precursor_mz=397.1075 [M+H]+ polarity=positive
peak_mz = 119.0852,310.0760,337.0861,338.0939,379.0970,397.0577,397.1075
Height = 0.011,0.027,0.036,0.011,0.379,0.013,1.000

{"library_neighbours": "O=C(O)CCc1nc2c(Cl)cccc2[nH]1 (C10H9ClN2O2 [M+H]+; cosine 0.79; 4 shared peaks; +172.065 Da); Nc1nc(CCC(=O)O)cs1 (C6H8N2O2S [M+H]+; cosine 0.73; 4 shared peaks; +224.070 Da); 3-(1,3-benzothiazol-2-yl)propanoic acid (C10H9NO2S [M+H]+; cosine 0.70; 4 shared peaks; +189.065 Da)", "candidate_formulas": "C25H16O5 (+1.1 ppm), C10H24Cl2FN6O3P (-1.6 ppm), C13H19F2N4O6P (-2.0 ppm), C20H17ClN4O3 (+3.3 ppm), C15H22F2N2O4S2 (+3.3 ppm); 102 CHNOPSFCl formulas within 5 ppm", "formula": "C20H17ClN4O3", "fragments": "379.0970 C20H16ClN4O2+, 337.0861 C18H14ClN4O+", "neutral_losses": "H2O (water) to 379.0970, C2H4O2 (acetic acid) to 337.0861", "groups": "carboxylic acid, methoxy, benzene ring, aryl chloride", "name": "I-BET762 carboxylic acid", "smiles": "COc1ccc2c(c1)C(c1ccc(Cl)cc1)=NC(CC(=O)O)c1nnc(C)n1-2", "instrument": "Orbitrap ID-X", "collision_energy": "NCE 20%"}
